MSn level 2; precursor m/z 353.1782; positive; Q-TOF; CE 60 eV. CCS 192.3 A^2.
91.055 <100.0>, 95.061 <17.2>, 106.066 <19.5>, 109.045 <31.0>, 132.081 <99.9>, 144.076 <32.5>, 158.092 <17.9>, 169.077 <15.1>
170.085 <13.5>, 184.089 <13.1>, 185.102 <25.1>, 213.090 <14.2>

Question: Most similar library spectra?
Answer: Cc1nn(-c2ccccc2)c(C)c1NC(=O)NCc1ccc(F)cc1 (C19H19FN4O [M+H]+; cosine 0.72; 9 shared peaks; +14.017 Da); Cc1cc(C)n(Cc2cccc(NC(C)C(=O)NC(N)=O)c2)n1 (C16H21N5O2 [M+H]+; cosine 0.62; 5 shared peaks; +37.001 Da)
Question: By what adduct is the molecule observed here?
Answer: [M+H]+
Question: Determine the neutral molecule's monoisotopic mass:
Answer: 352.1699
Question: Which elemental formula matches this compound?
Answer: C20H21FN4O
Question: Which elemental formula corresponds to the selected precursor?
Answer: C20H22FN4O+
Question: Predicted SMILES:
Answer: Cc1ccc(-n2nc(C)c(NC(=O)NCc3ccc(F)cc3)c2C)cc1
Question: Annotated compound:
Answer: 3-[3,5-dimethyl-1-(4-methylphenyl)-1H-pyrazol-4-yl]-1-[(4-fluorophenyl)methyl]urea
